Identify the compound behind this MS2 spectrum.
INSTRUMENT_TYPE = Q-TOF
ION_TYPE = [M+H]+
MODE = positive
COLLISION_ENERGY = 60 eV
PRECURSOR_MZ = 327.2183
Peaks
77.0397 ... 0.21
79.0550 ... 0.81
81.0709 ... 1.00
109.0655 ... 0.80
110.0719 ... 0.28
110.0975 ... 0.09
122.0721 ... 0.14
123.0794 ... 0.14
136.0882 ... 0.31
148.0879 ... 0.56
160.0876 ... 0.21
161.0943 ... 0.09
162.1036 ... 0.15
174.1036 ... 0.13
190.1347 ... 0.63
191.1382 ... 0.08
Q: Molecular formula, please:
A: C19H26N4O
Q: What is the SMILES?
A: O=C(C=C1CCCC1)N1CC(c2nc(C3CC3)n[nH]2)C(C2CC2)C1
